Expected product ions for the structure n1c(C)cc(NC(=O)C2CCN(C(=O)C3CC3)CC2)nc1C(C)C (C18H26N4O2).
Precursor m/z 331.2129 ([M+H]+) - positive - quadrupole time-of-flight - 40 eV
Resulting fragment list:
	84.0810/5
	112.0762/13
	136.0879/2
	137.0954/6
	152.1192/100
	153.1027/4
Ion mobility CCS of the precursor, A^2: 185.3
